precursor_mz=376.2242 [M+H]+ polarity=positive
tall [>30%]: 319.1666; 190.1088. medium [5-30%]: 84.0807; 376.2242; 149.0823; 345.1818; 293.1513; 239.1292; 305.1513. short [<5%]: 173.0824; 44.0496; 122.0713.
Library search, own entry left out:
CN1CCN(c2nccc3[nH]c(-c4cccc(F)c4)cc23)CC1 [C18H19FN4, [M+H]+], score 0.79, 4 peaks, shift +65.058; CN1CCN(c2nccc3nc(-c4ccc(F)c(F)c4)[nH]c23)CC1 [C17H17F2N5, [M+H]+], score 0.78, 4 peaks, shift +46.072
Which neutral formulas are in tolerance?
C21H25N7 (-0.6 ppm), C13H29N9O2S (+1.1 ppm), C18H34FN3S2 (-2.4 ppm); 20 CHNOPSFCl formulas within 5 ppm
Candidate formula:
C21H25N7
Identify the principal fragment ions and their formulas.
345.1818 C20H21N6+; 319.1666 C18H19N6+; 305.1513 C17H17N6+; 293.1513 C16H17N6+; 239.1292 C14H15N4+; 190.1088 C9H12N5+; 173.0824 C9H9N4+; 84.0807 C5H10N+
Unsaturation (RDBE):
13
functional_groups:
tertiary amine, benzene ring, piperazine, pyrazole, pyrimidine
Molecular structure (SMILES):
Cc1cc(Nc2cc(N3CCN(C)CC3)nc(C=Cc3ccccc3)n2)n[nH]1
Instrument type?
Orbitrap ID-X
Collision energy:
NCE 45
